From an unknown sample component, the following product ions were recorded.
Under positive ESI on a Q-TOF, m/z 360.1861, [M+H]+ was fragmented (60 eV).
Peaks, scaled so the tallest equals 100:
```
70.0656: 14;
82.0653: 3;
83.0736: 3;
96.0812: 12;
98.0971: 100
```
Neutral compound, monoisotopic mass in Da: 359.1780. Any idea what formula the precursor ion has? C18H26N5OS+. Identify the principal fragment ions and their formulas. 98.0971 C6H12N+, 96.0812 C6H10N+, 83.0736 C5H9N+, 82.0653 C5H8N+, 70.0656 C4H8N+. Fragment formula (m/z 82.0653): C5H8N+. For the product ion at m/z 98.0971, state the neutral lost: C12H14N4OS. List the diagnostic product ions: 70.0656 = pyrrolinium (proline/pyrrolidine immonium). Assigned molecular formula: C18H25N5OS. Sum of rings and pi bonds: 9. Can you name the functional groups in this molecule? amide; tertiary amine; pyridine; piperidine; pyrrolidine; thiazole. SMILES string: c1ccc2nc(C(=O)N(C)C3CCN(C4CCN(C)CC4)C3)sc2n1.
